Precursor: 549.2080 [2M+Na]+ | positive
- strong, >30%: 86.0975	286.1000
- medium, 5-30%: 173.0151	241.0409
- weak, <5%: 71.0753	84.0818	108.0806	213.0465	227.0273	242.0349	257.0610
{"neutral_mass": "263.1092", "formula": "C13H17N3OS", "fragments": "241.0409 C11H10N2NaOS+; 173.0151 C7H6N2NaS+; 86.0975 C5H12N+", "groups": "amide; tertiary amine; pyridine; thiophene", "smiles": "CCC(C(=O)Nc1nccc2sccc12)N(C)C", "name": "2-(dimethylamino)-N-{thieno[3,2-c]pyridin-4-yl}butanamide", "instrument": "Bruker timsTOF Pro 2", "collision_energy": "60 eV", "ccs": "239.6"}
